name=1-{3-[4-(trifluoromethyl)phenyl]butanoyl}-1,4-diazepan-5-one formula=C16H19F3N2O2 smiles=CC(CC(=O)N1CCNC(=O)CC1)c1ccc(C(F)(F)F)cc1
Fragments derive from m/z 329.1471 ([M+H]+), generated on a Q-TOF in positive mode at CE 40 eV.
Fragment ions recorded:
[(167.067;100) | (173.058;67) | (98.061;35) [C5H8NO+] | (86.061;35) [C4H8NO+] | (159.042;18) [C8H6F3+] | (258.110;16) | (153.052;11) | (115.087;8) [C5H11N2O+] | (133.044;5) | (133.048;5) | (147.061;4) | (94.044;4) | (97.078;4) [C5H9N2+] | (258.129;4) | (109.046;4) | (131.069;3) | (223.106;3) | (258.119;3) | (127.056;3) | (134.050;3)]
